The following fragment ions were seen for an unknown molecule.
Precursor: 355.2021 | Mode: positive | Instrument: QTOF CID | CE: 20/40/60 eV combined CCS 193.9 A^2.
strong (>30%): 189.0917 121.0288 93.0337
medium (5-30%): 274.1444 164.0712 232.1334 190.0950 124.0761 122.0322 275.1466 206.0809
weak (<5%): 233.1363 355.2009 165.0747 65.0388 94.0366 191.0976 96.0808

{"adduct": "[M+H]+", "neutral_mass": "354.1943", "precursor_ion": "C21H27N2O3+", "fragments": "189.0917 C12H13O2+, 121.0288 C7H5O2+, 93.0337 C6H5O+", "formula": "C21H26N2O3", "rdbe": "10", "groups": "amide; benzene ring; morpholine", "smiles": "Cn1cccc1C1COCCN1C(=O)c1cccc(OC2CCCC2)c1", "name": "4-[3-(cyclopentyloxy)benzoyl]-3-(1-methyl-1H-pyrrol-2-yl)morpholine"}
